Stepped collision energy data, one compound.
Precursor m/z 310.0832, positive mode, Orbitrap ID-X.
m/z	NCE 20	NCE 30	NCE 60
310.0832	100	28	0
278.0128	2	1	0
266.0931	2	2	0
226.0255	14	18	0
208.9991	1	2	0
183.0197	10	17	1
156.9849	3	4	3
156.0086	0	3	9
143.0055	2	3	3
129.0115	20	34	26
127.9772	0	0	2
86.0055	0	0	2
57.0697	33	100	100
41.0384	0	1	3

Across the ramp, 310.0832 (C11H15F3N3O2S+) is the base peak at the low end and 57.0697 (C4H9+) at the high end.
adduct	[M+H]+
formula	C11H14F3N3O2S
smiles	CC(C)(C)C(=O)NC1(C(F)(F)F)N=C2SCCN2C1=O
